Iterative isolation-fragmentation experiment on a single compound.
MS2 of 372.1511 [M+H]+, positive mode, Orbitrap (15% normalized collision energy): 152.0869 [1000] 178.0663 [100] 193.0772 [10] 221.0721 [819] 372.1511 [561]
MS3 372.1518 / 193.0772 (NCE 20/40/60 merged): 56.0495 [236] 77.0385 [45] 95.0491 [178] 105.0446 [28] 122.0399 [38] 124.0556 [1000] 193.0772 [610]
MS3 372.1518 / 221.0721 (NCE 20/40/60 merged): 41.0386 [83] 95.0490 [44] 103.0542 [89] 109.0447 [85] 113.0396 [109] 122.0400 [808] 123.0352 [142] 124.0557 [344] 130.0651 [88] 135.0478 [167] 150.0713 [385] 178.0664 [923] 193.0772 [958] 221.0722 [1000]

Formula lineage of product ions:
C20H20F2N3O2+, minus C10H10FNO gives C10H10FN2O+
C20H20F2N3O2+, minus C9H10FN gives C11H10FN2O2+
Proposed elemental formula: C20H19F2N3O2
Tentative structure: O=C(NC1CCN(c2ccccc2F)C1=O)N1CCc2cc(F)ccc2C1
